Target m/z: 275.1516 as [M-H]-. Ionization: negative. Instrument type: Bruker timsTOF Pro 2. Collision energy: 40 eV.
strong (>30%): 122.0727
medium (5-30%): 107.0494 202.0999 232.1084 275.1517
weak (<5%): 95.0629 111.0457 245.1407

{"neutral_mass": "276.1586", "candidate_formulas": "C14H20N4O2 (+0.9 ppm), C9H21ClN8 (+4.0 ppm), C12H25N2O3P (-5.1 ppm), C9H20F4N4O (+5.6 ppm), C13H24O6 (+5.8 ppm); 9 CHNOPSFCl formulas within 10 ppm", "formula": "C14H20N4O2", "fragments": "232.1084 C12H14N3O2-; 122.0727 C6H8N3-; 107.0494 C7H7O-", "smiles": "CCc1ncc(NC(=O)C23CNCC2CCOC3)cn1"}
